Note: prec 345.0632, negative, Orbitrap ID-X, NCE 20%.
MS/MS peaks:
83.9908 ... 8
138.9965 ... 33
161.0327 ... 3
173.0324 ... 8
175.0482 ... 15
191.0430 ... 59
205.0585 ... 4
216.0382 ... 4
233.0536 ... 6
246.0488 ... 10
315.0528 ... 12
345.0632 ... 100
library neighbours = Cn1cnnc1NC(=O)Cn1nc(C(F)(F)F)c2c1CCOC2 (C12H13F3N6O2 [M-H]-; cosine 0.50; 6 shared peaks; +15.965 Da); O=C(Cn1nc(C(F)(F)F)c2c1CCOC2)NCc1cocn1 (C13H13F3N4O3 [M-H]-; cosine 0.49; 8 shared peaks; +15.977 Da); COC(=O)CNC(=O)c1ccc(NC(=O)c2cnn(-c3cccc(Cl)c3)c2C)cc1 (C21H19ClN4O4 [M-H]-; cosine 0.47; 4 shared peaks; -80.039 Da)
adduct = [M-H]-
neutral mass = 346.0711
formula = C13H13F3N4O2S
fragments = 315.0528 C12H10F3N4OS-, 175.0482 C7H6F3N2-, 138.9965 C5H3N2OS-
groups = amide; pyrazole; thiazole; trifluoromethyl
smiles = O=C(Cn1nc(C(F)(F)F)c2c1CCOC2)NCc1nccs1
